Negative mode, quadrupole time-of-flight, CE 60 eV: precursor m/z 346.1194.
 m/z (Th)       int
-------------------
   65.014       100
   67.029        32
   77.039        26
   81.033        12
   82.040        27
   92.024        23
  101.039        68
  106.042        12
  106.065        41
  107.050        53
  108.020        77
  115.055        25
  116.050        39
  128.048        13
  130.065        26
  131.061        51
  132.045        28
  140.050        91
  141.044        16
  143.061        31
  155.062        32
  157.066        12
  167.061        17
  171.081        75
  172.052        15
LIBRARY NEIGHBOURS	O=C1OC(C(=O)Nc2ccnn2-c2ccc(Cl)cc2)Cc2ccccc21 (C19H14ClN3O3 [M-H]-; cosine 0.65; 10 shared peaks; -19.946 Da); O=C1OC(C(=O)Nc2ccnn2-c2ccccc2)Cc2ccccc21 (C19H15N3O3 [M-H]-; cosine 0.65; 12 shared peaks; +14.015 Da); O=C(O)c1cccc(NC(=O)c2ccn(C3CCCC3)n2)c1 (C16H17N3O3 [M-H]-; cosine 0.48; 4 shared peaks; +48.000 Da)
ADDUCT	[M-H]-
CANDIDATE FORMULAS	C20H17N3O3 (-0.9 ppm), C17H24ClF2NS (-5.6 ppm), C12H24ClF2N3O2S (+6.0 ppm), C12H21F4N3O2S (-6.9 ppm), C11H22N7O2PS (-7.6 ppm); 76 CHNOPSFCl formulas within 10 ppm
FORMULA	C20H17N3O3
PRECURSOR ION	C20H16N3O3-
FRAGMENTS	140.050 C10H6N-; 108.020 C4H2N3O-; 107.050 C7H7O-; 101.039 C8H5-; 65.014 C3HN2-
SMILES	Cc1ccccc1-n1nccc1NC(=O)C1Cc2ccccc2C(=O)O1
